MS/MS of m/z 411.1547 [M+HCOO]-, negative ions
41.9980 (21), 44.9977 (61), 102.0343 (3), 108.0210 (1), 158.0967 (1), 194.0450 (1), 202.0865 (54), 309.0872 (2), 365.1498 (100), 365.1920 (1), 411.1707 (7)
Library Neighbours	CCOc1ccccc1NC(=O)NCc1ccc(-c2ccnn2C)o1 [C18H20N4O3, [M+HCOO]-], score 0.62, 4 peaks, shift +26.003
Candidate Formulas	C12H21F3N8S (+0.8 ppm), C13H26N4O6S (-2.2 ppm), C21H22N2O4 (-4.0 ppm); 42 CHNOPSFCl formulas within 5 ppm
Formula	C21H22N2O4
Class	Organoheterocyclic compounds / Indoles and derivatives
Smiles	COc1cc2c(cc1C(=O)NCCc1c[nH]c3ccccc13)OCCCO2
Instrument	Orbitrap ID-X
Collision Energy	NCE 15/20/60 merged
